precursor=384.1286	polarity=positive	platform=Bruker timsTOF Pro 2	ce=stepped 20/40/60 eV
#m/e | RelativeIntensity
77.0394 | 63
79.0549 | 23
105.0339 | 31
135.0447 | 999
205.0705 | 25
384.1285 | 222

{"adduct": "[M+H]+", "neutral_mass": "383.1205", "fragments": "105.0339 C7H5O+", "formula": "C16H16F3N5O3", "groups": "amide, tertiary amine, benzene ring, trifluoromethyl", "smiles": "O=C(CN1CCn2c(nnc2C(F)(F)F)C1)NCc1ccc2c(c1)OCO2"}
